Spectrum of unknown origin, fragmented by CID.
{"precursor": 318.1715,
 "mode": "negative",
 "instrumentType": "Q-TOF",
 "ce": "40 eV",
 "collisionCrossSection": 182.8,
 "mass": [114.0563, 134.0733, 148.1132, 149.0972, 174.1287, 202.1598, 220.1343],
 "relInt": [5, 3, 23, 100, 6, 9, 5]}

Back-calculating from [M-H]-, 318.1715 + 1.0073 yields a neutral mass of 319.1788 Da.
Entry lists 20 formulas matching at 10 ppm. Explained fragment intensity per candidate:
C18H25NO4 +1.3 ppm, 100%
C12H26N5O3P +4.5 ppm, 100%
C14H21N7O2 +9.7 ppm, 100%
Fragment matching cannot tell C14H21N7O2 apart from C18H25NO4; the correct formula is C18H25NO4 (+1.3 ppm, RDBE 7).
Main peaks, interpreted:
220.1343 C13H18NO2-, loss of C5H6O2
202.1598 C14H20N-, loss of C4H4O4
174.1287 C12H16N-, loss of C6H8O4
149.0972 C10H13O-, loss of C8H11NO3
148.1132 C10H14N-, loss of C8H10O4
114.0563 C5H8NO2-, loss of C13H16O2
Identification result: (1s,3s)-3-[2-(4-tert-butylphenoxy)propanamido]cyclobutane-1-carboxylic acid (C18H25NO4) with SMILES CC(Oc1ccc(C(C)(C)C)cc1)C(=O)NC1CC(C(=O)O)C1.
